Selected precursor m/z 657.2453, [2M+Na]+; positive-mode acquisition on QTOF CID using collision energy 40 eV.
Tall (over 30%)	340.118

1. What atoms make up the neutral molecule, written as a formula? C18H15N5O
2. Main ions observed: 340.118 C18H15N5NaO+
